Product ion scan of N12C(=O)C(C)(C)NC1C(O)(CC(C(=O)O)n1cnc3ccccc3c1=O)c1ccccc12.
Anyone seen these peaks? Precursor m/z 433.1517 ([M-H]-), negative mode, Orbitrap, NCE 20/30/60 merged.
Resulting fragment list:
**>30%** 145.0404 [C8H5N2O-]
**5-30%** 243.1126 [C14H15N2O2-] 389.1594 [C22H21N4O3-] 433.1489 [C23H21N4O5-]
**<5%** 152.9955 199.1233 [C13H15N2-]
